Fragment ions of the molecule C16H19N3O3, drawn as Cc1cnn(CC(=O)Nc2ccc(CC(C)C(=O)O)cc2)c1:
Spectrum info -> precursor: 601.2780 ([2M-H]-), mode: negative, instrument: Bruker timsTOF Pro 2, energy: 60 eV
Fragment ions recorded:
Faint: [178.0864 [C10H12NO2-],228.1133 [C13H14N3O-],256.1451 [C15H18N3O-]]
Moderate: [81.0462 [C4H5N2-],121.0416 [C6H5N2O-],134.0988 [C9H12N-],204.0661 [C11H10NO3-],214.0978 [C12H12N3O-],227.1080]
Intense: [300.1368 [C16H18N3O3-]]
